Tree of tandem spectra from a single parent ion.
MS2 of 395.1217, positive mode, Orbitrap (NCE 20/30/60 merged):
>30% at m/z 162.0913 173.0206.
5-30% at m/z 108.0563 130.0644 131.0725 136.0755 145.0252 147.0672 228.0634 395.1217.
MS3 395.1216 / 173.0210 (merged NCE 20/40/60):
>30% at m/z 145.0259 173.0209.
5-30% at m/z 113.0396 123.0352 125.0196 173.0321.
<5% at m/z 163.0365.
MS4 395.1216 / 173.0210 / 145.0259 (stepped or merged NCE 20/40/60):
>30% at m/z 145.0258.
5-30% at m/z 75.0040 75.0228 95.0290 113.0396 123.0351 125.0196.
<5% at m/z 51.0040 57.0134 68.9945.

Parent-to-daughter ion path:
C19H18F3N2O4+, minus C11H14N2O3 gives C8H4F3O+, minus CO gives C7H4F3+
- Which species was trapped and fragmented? [M+H]+
- What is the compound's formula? C19H17F3N2O4
- Putative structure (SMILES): COc1ccc(N2CC(CNC(=O)c3cccc(C(F)(F)F)c3)OC2=O)cc1
